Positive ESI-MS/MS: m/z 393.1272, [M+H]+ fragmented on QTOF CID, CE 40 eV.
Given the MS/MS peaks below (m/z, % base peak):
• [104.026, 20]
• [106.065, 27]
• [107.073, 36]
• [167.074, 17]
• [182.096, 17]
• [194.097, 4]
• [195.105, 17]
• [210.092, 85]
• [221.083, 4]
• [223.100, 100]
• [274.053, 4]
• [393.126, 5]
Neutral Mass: 392.1195
Precursor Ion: C22H21N2O3S+
Fragments: 223.100 C15H13NO+, 210.092 C14H12NO+, 107.073 C7H9N+, 106.065 C7H8N+, 104.026 C7H4O+
Formula: C22H20N2O3S
Rdbe: 14
Groups: amide; aniline nitrogen; sulfonamide; benzene ring
Smiles: C1Cc2ccccc2N1C(=O)c1ccc(S(=O)(=O)Nc2ccc(C)cc2)cc1
Name: 4-(2,3-dihydro-1H-indole-1-carbonyl)-N-(4-methylphenyl)benzene-1-sulfonamide
